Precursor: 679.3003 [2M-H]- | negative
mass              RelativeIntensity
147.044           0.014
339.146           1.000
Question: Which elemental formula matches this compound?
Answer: C18H20N4O3
Question: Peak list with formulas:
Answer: 339.146 C18H19N4O3-
Question: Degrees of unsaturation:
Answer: 11
Question: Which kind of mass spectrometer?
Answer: Bruker timsTOF Pro 2
Question: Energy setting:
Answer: stepped 20/40/60 eV
Question: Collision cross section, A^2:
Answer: 255.7
